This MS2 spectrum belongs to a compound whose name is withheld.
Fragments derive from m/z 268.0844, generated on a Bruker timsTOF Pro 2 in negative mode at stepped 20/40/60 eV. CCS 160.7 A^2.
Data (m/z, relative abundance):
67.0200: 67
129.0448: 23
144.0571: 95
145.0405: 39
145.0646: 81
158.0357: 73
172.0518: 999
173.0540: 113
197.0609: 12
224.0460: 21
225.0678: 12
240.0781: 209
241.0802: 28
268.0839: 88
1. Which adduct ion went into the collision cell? [M-H]-
2. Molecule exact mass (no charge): 269.0913
3. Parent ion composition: C13H10N5O2-
4. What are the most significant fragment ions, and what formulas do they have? 144.0571 C8H6N3-; 67.0200 C4H3O-
5. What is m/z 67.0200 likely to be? C4H3O-
6. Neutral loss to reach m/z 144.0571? C5H4N2O2
7. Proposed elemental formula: C13H11N5O2
8. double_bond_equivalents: 11
9. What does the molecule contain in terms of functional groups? amide; benzene ring; furan
10. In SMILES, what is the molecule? Cc1c(NC(=O)c2ccco2)cccc1-n1cnnn1
